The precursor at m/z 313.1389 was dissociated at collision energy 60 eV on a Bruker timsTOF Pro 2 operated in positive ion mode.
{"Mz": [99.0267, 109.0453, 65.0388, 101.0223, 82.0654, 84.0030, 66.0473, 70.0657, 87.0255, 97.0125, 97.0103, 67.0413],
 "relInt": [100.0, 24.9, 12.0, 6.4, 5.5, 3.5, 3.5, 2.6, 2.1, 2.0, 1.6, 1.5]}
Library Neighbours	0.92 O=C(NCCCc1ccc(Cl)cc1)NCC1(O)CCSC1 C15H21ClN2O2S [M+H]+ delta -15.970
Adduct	[M+H]+
Candidate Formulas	C15H18F6 (+1.1 ppm), C14H20N2O6 (-1.6 ppm), C15H21FN2O2S (+2.7 ppm), C11H21FN2O7 (-5.3 ppm), C16H22FO3P (+8.2 ppm); 39 CHNOPSFCl formulas within 10 ppm
Formula	C15H21FN2O2S
Fragments	109.0453 C7H6F+, 99.0267 C5H7S+, 84.0030 C4H4S+, 82.0654 C5H8N+, 65.0388 C5H5+
Groups	alcohol; urea; thioether; benzene ring; aryl fluoride
Name	1-[3-(3-fluorophenyl)propyl]-3-[(3-hydroxythiolan-3-yl)methyl]urea
Smiles	O=C(NCCCc1cccc(F)c1)NCC1(O)CCSC1
